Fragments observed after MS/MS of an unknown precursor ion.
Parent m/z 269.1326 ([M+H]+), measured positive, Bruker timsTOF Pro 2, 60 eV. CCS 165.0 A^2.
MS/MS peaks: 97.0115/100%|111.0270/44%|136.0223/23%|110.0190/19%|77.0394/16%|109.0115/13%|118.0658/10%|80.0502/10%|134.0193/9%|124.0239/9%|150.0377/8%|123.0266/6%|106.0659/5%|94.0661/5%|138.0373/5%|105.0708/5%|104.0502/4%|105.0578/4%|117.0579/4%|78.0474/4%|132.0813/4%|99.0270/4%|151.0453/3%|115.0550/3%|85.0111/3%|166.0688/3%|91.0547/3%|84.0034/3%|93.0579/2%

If [M+H]+ is correct, the neutral compound is 269.1326 - 1.0073 = 268.1253 Da.
Candidates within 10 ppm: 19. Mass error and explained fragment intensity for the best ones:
C13H20N2O2S +2.9 ppm, 97%
C10H18F2N2O4 +6.9 ppm, 44%
C15H18F2O2 -8.1 ppm, 40%
Note: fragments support C13H20N2O2S best. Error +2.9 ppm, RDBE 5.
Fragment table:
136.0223 C7H6NS+, loss of C6H15NO2
111.0270 C6H7S+, loss of C7H14N2O2
110.0190 C6H6S+, loss of C7H15N2O2
109.0115 C6H5S+, loss of C7H16N2O2
97.0115 C5H5S+, loss of C8H16N2O2
Product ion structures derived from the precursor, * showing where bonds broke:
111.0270 *CC(*)c1ccsc1
110.0190 *CC(*)c1ccsc1
109.0115 *CC(*)c1ccsc1
97.0115 *C(*)c1ccsc1
Annotated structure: N-methyl-3-[2-methyl-6-(thiophen-3-yl)morpholin-4-yl]propanamide (C13H20N2O2S), CNC(=O)CCN1CC(C)OC(c2ccsc2)C1
